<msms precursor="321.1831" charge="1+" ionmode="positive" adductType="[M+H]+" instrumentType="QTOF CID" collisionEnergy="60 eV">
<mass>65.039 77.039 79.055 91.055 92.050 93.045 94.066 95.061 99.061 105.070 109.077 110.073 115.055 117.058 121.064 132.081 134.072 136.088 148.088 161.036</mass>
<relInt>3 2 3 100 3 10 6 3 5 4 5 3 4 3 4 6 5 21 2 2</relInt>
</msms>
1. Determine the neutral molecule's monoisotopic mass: 320.1749
2. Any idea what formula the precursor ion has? C18H21N6+
3. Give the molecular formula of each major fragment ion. 136.088 C7H10N3+, 134.072 C7H8N3+, 121.064 C6H7N3+, 105.070 C8H9+, 93.045 C5H5N2+, 91.055 C7H7+, 79.055 C6H7+
4. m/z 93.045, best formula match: C5H5N2+
5. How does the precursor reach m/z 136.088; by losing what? C11H11N3
6. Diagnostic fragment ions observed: 91.055 = benzyl/tropylium, 77.039 = phenyl
7. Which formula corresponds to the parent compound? C18H20N6
8. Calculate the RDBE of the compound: 12
9. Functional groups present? aniline nitrogen, benzene ring, pyrimidine
10. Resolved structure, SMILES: Cc1ccnc(N2CCn3c(CCc4ccccc4)nnc3C2)n1
